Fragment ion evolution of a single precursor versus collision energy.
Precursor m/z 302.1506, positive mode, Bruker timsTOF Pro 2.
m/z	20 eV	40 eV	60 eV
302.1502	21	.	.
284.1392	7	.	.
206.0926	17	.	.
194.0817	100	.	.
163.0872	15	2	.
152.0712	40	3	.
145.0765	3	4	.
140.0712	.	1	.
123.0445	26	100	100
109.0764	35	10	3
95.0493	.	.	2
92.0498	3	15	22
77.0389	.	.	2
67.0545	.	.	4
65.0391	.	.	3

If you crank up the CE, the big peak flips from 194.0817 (C10H12NO3+) to 123.0445 (C7H7O2+).
{"adduct": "[M+H]+", "fragments": "206.0926 C10H12N3O2+; 194.0817 C10H12NO3+; 163.0872 C9H11N2O+; 152.0712 C8H10NO2+; 123.0445 C7H7O2+; 109.0764 C6H9N2+; 92.0498 C6H6N+", "formula": "C16H19N3O3", "smiles": "Cc1cc(C)c(C(=O)NCCC(=O)NCc2ccccn2)o1"}
